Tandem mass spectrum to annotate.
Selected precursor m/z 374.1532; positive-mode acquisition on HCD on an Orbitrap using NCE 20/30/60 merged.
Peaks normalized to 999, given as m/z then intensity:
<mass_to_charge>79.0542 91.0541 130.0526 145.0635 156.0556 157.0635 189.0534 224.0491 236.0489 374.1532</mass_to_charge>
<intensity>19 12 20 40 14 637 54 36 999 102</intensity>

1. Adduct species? [M+H]+
2. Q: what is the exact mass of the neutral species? 373.1460
3. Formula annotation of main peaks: 236.0489 C10H10N3O2S+, 224.0491 C9H10N3O2S+, 145.0635 C8H7N3+
4. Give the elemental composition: C19H23N3O3S
5. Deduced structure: C1CC1C1N(c2ncnc3ccc(S(C)(=O)=O)cc23)CC12CCOCC2
